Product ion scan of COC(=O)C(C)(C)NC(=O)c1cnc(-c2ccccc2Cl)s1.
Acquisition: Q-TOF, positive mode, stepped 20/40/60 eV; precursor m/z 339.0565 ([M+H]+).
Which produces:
strong (>30%): 195.999 279.036 339.057
medium (5-30%): 116.050 138.011 154.972
weak (<5%): 133.011 142.033 160.022 161.029 193.983 194.991 221.978 236.027 238.010
CCS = 179.9
